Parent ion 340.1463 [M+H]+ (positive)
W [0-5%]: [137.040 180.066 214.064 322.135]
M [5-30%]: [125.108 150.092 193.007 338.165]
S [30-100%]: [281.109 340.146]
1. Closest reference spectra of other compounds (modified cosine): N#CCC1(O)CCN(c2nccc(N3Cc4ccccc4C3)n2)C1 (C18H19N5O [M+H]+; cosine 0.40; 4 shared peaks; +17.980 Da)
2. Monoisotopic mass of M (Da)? 339.1383
3. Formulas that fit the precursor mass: C13H23ClF5NO (+0.6 ppm), C19H18FN3O2 (+2.1 ppm), C11H22FN5O4S (+4.0 ppm), C15H24ClF2NO3 (-6.6 ppm); 52 CHNOPSFCl formulas within 10 ppm
4. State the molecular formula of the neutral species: C19H18FN3O2
5. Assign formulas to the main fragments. 281.109 C17H14FN2O+, 137.040 C8H6FO+
6. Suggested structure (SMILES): CNC(=O)Cn1ccc2ccc(NC(=O)c3cc(C)ccc3F)cc21
7. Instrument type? Bruker timsTOF Pro 2
8. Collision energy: 20 eV
9. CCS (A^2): 179.7
